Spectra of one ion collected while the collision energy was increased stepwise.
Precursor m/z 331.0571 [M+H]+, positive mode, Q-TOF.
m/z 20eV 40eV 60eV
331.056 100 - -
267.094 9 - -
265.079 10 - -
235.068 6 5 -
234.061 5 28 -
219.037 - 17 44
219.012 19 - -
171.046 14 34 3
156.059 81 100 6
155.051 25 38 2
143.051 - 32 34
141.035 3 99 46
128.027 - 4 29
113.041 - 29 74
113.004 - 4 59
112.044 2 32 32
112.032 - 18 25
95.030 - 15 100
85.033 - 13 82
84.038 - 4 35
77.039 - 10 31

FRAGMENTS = 219.012 C8H8FO4S+, 156.059 C8H9FO2+, 143.051 C7H8FO2+, 141.035 C7H6FO2+, 112.032 C6H5FO+
FORMULA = C13H12F2N2O4S
SMILES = COc1cc(F)c(S(=O)(=O)Nc2ccc(F)cn2)cc1OC
